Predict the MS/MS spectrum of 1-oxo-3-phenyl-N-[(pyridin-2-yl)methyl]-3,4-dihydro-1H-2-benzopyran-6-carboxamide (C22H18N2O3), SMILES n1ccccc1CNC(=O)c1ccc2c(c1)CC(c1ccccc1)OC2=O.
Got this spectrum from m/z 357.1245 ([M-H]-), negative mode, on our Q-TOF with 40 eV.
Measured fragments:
HIGH, >30%: m/z 179.0868 [C14H11-]	223.0757 [C15H11O2-]
MID, 5-30%: m/z 105.0472 [C6H5N2-]	133.0402 [C7H5N2O-]	178.0788 [C14H10-]
Collision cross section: 196.7
